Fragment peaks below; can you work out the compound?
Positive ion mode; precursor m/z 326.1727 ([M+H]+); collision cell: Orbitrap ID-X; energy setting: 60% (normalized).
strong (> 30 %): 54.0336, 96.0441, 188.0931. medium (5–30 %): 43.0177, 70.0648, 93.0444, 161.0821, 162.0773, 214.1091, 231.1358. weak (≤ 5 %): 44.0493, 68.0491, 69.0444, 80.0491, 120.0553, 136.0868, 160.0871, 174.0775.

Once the [M+H]+ adduct is accounted for, M = 326.1727 - 1.0073 = 325.1654 Da.
Of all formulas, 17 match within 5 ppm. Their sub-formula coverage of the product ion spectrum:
C16H19N7O +1.0 ppm, 100%
C13H20FN7O2 -2.5 ppm, 96%
C14H24N5O2P -4.1 ppm, 96%
The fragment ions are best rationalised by C16H19N7O (delta +1.0 ppm, RDBE 11).
Breaking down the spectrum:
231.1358 C11H15N6+, loss of C5H5NO
214.1091 C11H12N5+, loss of C5H8N2O
188.0931 C9H10N5+, loss of C7H10N2O
96.0441 C5H6NO+, loss of C11H14N6
54.0336 C3H4N+, loss of C13H16N6O
Rough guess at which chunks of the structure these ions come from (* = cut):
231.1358 *N1CCN(c2cc(-n3cccn3)ncn2)CC1
214.1091 *CCN(CC*)c1cc(-n2cccn2)ncn1
96.0441 *Cc1cnoc1C
Formula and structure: C16H19N7O; Cc1oncc1CN1CCN(c2cc(-n3cccn3)ncn2)CC1
